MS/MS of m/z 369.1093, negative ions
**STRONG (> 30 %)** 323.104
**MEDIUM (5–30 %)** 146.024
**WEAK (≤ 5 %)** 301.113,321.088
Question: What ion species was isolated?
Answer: [M+HCOO]-
Question: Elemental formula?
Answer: C18H16N2O4
Question: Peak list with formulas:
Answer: 323.104 C18H15N2O4-, 146.024 C8H4NO2-
Question: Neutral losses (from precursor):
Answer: CH2O2 (formic acid from the adduct) to 323.104
Question: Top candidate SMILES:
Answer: O=C1c2ccccc2C(O)N1CCN1C(=O)c2ccccc2C1O
Question: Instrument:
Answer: Orbitrap ID-X
Question: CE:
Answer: 15% (normalized)
